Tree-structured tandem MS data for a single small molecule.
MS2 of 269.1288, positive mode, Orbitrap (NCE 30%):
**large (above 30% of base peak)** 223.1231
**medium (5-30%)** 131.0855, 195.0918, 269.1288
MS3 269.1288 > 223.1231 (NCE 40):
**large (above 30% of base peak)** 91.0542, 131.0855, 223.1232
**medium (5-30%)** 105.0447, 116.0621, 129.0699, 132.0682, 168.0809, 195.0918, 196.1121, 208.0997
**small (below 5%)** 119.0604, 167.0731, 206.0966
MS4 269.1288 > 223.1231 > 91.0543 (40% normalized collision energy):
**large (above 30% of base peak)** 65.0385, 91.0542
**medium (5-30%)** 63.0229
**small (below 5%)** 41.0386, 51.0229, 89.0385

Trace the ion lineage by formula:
C16H17N2O2+ -(CH2O2)-> C15H15N2+ -(C8H8N2)-> C7H7+
Adduct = [M+H]+
Formula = C16H16N2O2
Smiles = C1CC(c2ccccc2)CN1c1cccc(C(=O)O)n1
